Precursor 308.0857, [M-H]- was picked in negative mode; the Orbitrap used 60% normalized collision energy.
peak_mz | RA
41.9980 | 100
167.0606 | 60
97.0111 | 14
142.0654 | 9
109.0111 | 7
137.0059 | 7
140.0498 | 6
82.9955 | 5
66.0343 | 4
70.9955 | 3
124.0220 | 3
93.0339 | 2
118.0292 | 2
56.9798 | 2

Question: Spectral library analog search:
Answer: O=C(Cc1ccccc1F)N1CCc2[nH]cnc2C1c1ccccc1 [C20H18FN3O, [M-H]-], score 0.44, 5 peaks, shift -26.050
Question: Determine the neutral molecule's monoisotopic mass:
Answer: 309.0936
Question: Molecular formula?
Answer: C17H15N3OS
Question: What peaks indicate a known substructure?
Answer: 41.9980 = cyanate
Question: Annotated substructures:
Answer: amide, benzene ring, thiophene
Question: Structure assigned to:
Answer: N'-[(3-methyl-2-thienyl)methylene]-4-(1H-pyrrol-1-yl)benzohydrazide
Question: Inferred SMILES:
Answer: Cc1ccsc1C=NNC(=O)c1ccc(-n2cccc2)cc1
